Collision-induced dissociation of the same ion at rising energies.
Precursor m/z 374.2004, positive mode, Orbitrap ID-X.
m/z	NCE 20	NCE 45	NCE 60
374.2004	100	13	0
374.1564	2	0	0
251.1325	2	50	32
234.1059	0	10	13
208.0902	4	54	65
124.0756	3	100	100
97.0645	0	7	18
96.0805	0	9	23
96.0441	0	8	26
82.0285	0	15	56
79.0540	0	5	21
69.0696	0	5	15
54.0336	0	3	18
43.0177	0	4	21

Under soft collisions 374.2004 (C19H28N5OS+) leads; under hard collisions 124.0756 (C7H10NO+) leads.
1. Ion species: [M+H]+
2. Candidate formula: C19H27N5OS
3. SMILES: CSc1nc(C2CC2)cc(N2CCN(Cc3ncoc3C(C)C)CC2)n1
